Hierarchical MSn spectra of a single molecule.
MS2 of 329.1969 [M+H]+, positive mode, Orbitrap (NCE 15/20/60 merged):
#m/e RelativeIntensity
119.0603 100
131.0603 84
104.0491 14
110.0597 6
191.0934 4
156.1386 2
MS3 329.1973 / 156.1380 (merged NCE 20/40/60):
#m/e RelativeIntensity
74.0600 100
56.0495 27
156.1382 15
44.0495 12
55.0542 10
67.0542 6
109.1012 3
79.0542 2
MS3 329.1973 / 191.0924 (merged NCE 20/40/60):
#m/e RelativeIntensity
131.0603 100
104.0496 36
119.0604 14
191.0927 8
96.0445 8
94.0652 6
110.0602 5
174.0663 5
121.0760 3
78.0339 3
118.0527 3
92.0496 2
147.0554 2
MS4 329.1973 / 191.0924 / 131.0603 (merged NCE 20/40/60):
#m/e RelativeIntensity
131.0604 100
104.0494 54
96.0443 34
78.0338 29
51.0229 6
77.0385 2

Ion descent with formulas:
C18H25N4O2+, minus C9H7N3O gives C9H18NO+
C18H25N4O2+, minus C9H14O gives C9H11N4O+, minus CH4N2O gives C8H7N2+
Write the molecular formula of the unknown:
C18H24N4O2
Tentative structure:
O=C(NCc1cnn2ccccc12)NC1CCOC2(CCCC2)C1
